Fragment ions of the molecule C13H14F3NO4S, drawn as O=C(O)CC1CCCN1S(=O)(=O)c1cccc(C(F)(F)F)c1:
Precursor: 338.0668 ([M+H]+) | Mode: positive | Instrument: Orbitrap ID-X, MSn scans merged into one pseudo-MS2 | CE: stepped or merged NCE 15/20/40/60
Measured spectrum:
- DOMINANT, >30%: 278.046	173.032	145.026
- INTERMEDIATE, 5-30%: 208.988	163.036	75.023
- MINOR, <5%: 143.030	113.040
